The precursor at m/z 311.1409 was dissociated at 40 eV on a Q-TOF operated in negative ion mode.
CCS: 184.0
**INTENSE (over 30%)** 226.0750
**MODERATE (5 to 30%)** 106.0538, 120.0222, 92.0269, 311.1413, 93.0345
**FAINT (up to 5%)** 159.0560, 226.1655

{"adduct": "[M-H]-", "candidate_formulas": "C11H26ClN4O2P (0.0 ppm), C18H20N2O3 (+2.5 ppm), C8H21FN8O2S (-3.3 ppm), C14H26ClFO4 (-7.0 ppm); 36 CHNOPSFCl formulas within 10 ppm", "formula": "C18H20N2O3", "smiles": "C(=O)(Nc1ccc(NC2CCOCC2)cc1)c1ccccc1O"}
